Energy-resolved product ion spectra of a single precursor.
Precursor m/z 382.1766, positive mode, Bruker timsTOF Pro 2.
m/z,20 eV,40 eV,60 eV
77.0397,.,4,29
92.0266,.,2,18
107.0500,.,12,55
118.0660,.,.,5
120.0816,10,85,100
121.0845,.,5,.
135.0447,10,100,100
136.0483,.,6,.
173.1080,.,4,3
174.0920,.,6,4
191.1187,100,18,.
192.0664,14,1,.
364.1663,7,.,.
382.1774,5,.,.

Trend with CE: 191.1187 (C11H15N2O+) dominant early, 120.0816 (C8H10N+) dominant late.
1. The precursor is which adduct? [M+H]+
2. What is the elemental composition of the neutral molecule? C21H23N3O4
3. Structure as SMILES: COc1cccc(C(=O)NCC(=O)NC2CC(C)N(c3ccccc3)C2=O)c1
